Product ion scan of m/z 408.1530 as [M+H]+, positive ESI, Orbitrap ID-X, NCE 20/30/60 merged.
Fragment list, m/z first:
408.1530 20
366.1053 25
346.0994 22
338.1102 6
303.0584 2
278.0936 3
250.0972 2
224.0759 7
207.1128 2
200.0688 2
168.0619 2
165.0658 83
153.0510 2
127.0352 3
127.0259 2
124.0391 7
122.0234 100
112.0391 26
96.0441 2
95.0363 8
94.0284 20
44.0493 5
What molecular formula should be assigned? C20H20F3N3O3. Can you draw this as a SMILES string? CC(C)Oc1cncc(C(=O)N2CCNC(=O)C2c2ccc(C(F)(F)F)cc2)c1.
